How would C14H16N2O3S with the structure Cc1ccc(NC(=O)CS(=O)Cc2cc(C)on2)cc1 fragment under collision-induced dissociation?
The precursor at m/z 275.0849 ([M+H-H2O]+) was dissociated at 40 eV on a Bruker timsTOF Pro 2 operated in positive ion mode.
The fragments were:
91.0539 ... 8% <C7H7+>
117.0579 ... 3% <C8H7N+>
118.0659 ... 26% <C8H8N+>
146.0607 ... 100% <C9H8NO+>
148.0768 ... 3% <C9H10NO+>
150.0372 ... 2% <C8H8NS+>
